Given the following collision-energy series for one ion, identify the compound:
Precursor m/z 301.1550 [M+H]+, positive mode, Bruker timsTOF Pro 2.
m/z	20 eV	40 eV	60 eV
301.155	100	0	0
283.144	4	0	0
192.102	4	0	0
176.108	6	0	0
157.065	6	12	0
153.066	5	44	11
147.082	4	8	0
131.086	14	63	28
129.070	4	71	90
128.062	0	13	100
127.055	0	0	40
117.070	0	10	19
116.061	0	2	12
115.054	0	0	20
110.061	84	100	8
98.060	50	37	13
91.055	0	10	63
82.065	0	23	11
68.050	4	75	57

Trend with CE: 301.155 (C17H21N2O3+) dominant early, 128.062 (C10H8+) dominant late.
Fragments: 157.065 C11H9O+; 153.066 C7H9N2O2+; 131.086 C10H11+; 129.070 C10H9+; 128.062 C10H8+; 127.055 C10H7+; 117.070 C9H9+; 116.061 C9H8+
Formula: C17H20N2O3
Smiles: Cc1noc(C)c1CNC(=O)C1(O)CCc2ccccc2C1
